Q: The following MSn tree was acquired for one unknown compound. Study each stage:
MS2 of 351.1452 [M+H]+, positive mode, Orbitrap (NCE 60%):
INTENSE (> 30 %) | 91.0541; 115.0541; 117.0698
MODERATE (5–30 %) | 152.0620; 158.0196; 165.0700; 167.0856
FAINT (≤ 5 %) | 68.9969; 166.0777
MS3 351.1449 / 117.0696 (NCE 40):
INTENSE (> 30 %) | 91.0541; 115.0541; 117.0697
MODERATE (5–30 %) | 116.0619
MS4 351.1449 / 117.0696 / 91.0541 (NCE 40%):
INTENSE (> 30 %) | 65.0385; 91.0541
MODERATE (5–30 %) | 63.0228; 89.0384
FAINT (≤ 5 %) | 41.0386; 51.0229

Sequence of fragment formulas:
C19H19N4O3+, minus C10H10N4O3 gives C9H9+, minus C2H2 gives C7H7+
1. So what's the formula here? C19H18N4O3
2. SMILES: O=C(NCCC(c1ccccc1)c1ccccc1)c1n[nH]c(=O)[nH]c1=O
